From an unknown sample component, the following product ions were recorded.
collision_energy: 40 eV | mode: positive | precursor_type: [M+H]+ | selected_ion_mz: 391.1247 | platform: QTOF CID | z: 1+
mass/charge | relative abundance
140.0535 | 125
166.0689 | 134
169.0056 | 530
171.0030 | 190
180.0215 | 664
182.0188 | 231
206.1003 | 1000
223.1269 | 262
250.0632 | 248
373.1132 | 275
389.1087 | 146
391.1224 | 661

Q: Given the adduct [M+H]+, what is the neutral mass? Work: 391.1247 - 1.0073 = 390.1174 Da.
Mass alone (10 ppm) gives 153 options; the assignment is C20H23ClN2O2S, error +1.4 ppm, RDBE 10.
Observed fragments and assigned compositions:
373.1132 C20H22ClN2OS+, loss of water (H2O)
250.0632 C13H13ClNO2+, loss of C7H11NS
223.1269 C12H19N2S+, loss of C8H5ClO2
206.1003 C12H16NS+, loss of C8H8ClNO2
180.0215 C9H7ClNO+, loss of C11H17NOS
169.0056 C8H6ClO2+, loss of C12H18N2S
166.0689 C9H12NS+, loss of C11H12ClNO2
140.0535 C7H10NS+, loss of C13H14ClNO2
Matched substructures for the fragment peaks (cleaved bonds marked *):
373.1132 *C(=O)c1cccc(Cl)c1CN1CCC(c2nc3c(s2)CCCC3)CC1
250.0632 *C1CCN(Cc2c(Cl)cccc2C(=O)O)CC1
223.1269 *N1CCC(c2nc3c(s2)CCCC3)CC1
206.1003 *CCC(CC*)c1nc2c(s1)CCCC2
Identified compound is 3-chloro-2-{[4-(4,5,6,7-tetrahydro-1,3-benzothiazol-2-yl)piperidin-1-yl]methyl}benzoic acid; C20H23ClN2O2S; O=C(O)c1cccc(Cl)c1CN1CCC(c2nc3c(s2)CCCC3)CC1
